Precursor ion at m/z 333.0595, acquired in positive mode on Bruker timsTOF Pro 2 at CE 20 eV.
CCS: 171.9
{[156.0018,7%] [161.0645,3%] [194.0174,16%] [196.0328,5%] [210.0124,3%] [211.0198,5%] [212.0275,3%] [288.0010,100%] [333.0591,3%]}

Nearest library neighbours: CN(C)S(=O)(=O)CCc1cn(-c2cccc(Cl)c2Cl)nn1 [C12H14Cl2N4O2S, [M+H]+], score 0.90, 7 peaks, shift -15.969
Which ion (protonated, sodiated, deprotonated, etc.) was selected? [M+H]+
Write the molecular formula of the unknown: C12H14ClFN4O2S
Q: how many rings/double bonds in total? 7
Please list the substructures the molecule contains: sulfonamide; benzene ring; aryl fluoride; aryl chloride
Structure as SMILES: CN(C)S(=O)(=O)CCc1cn(-c2cccc(Cl)c2F)nn1
